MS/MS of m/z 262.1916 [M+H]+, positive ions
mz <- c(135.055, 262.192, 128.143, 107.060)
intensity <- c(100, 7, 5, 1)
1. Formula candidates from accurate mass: C15H23N3O (+0.8 ppm), C12H24FN3O2 (-3.6 ppm)
2. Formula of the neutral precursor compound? C15H23N3O
3. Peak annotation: 135.055 C7H7N2O+, 128.143 C8H18N+
4. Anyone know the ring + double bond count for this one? 6
5. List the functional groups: amide; pyrrolidine; pyrimidine
6. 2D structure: CC(C)CC1CCCN1C(=O)CCc1ncccn1
7. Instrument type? Orbitrap ID-X
8. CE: 20% (normalized)
